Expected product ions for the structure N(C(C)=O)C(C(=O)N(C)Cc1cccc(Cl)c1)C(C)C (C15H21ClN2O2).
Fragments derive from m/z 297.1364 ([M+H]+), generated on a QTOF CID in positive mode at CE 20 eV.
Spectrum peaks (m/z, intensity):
large [over 30%]: 114.092 [C6H12NO+]; 156.056 [C8H11ClN+]
medium [5 to 30%]: 72.080 [C4H10N+]; 125.012; 125.017 [C7H6Cl+]; 125.021; 142.085 [C7H12NO2+]; 158.049; 158.059 [C10H8NO+]
